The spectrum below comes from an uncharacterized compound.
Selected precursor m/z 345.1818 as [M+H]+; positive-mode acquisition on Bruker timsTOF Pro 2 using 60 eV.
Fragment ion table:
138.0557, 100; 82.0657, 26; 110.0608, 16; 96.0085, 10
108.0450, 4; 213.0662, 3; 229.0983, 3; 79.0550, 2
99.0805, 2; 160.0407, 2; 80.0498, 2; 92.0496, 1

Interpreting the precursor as [M+H]+ gives M = 345.1818 - 1.0073, i.e. 344.1745 Da.
10 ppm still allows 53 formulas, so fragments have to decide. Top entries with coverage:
C12H24N8O2S +0.7 ppm, 98%
C19H24N2O4 +2.7 ppm, 100%
C17H21FN6O -4.5 ppm, 100%
C14H25ClN6O2 +5.1 ppm, 97%
C12H21FN8O3 +7.1 ppm, 99%
Parsimony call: C19H24N2O4 (+2.7 ppm, RDBE 9) beats C17H21FN6O, which covers the fragments equally but needs more heteroatom kinds.
Explained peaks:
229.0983 C13H13N2O2+, loss of C6H12O2
213.0662 C12H9N2O2+, loss of C7H16O2
138.0557 C7H8NO2+, loss of C12H17NO2
110.0608 C6H8NO+, loss of C13H17NO3
108.0450 C6H6NO+, loss of C13H19NO3
96.0085 C4H2NO2+, loss of C15H23NO2
82.0657 C5H8N+, loss of C14H17NO4
Result: N-{4-[(oxan-4-yl)methoxy]phenyl}-5-(propan-2-yl)-1,3-oxazole-4-carboxamide | C19H24N2O4 | CC(C)c1ocnc1C(=O)Nc1ccc(OCC2CCOCC2)cc1
